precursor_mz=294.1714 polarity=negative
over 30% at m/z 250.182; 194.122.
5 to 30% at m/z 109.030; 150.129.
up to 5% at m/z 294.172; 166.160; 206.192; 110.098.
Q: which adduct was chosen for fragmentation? [M-H]-
Deduce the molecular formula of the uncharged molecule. C16H25NO4
What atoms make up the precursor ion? C16H24NO4-
Double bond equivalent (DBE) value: 5
Best-matching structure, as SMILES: Cc1cc(C(=O)N(CC(C)C)CC(C)(C)C)oc1C(=O)O
Which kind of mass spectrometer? Bruker timsTOF Pro 2
Which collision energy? 20/40/60 eV combined
Collision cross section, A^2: 179.5
